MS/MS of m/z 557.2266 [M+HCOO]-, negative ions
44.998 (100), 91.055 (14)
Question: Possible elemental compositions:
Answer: C23H33FN4O8 (+0.3 ppm), C29H31F3N2O3 (-0.5 ppm), C19H40F3N2O6PS (-2.5 ppm), C22H36F4N4OS2 (+3.4 ppm); 154 CHNOPSFCl formulas within 5 ppm
Question: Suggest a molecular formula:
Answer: C29H31F3N2O3
Question: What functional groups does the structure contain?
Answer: amide; methoxy; tertiary amine; benzene ring; trifluoromethyl
Question: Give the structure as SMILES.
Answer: c1(OC)cc2c(cc1OC)C(CCc1ccc(C(F)(F)F)cc1)N(C(C(=O)NC)c1ccccc1)CC2
Question: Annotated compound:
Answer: Almorexant
Question: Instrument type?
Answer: Orbitrap ID-X
Question: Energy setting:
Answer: 60% (normalized)
